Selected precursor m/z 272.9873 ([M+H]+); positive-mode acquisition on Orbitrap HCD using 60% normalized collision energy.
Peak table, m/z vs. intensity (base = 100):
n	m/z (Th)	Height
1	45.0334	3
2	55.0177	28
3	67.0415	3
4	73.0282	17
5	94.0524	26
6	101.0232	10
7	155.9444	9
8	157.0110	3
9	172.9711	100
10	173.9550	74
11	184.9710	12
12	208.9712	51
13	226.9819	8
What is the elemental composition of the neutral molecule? C9H9BrN2O3. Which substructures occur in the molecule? carboxylic acid, amide, pyridine, aryl bromide. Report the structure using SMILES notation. O=C(O)CCC(=O)Nc1ccc(Br)cn1. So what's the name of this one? Bikinin.
